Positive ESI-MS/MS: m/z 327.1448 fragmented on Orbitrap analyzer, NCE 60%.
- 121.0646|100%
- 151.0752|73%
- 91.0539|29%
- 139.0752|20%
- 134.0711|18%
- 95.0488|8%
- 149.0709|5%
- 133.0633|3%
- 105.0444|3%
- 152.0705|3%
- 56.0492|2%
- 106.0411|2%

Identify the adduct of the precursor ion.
[M+H]+
Give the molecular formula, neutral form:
C17H18N4O3
Fragment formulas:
151.0752 C9H11O2+, 121.0646 C8H9O+, 91.0539 C7H7+
What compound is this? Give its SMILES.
COc1ccc(CNC(=O)c2ccc3nc(C)cn3n2)c(OC)c1
Identify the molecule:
N-[(2,4-dimethoxyphenyl)methyl]-2-methylimidazo[1,2-b]pyridazine-6-carboxamide
